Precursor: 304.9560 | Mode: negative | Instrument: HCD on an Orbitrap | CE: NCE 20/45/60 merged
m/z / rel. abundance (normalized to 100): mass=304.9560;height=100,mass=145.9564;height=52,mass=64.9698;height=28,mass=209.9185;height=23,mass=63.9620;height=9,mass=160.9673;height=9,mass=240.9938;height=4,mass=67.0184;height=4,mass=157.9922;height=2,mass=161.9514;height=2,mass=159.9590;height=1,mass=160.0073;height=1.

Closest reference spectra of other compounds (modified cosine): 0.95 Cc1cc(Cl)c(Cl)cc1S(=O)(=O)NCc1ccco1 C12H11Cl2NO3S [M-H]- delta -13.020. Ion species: [M-H]-. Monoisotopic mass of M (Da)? 305.9633. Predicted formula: C10H8Cl2N2O3S. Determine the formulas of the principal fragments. 209.9185 C5H2Cl2NO2S-, 145.9564 C5H2Cl2N-, 64.9698 HO2S-. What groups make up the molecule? sulfonamide; pyridine; furan; aryl chloride. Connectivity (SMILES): O=S(=O)(NCc1ccco1)c1cnc(Cl)c(Cl)c1.
